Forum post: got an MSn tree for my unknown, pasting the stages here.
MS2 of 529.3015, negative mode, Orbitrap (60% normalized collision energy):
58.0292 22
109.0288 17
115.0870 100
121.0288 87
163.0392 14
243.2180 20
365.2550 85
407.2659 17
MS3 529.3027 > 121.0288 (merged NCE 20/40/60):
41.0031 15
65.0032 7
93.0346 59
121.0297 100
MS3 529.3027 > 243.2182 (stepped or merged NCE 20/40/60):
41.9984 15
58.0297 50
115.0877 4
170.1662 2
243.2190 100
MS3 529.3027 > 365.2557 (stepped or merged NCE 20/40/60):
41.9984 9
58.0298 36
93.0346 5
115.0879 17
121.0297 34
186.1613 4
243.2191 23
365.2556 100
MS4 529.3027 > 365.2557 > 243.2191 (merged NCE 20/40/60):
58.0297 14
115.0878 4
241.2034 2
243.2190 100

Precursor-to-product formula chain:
C28H41N4O6- -(C21H36N4O4)-> C7H5O2-
C28H41N4O6- -(C16H14O5)-> C12H27N4O-
C28H41N4O6- -(C9H8O3)-> C19H33N4O3- -(C7H6O2)-> C12H27N4O-
Which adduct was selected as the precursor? [M-H]-
What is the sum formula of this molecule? C28H42N4O6
What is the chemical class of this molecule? Benzenoids / Phenols
NPClassifier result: Alkaloids > Ornithine alkaloids > Polyamines
Assigned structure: NCCCN(CCCCNCCCNC(=O)CCc1ccc(O)c(O)c1)C(=O)CCc1ccc(O)c(O)c1
Name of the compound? Kukoamine B
Family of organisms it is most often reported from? Solanaceae
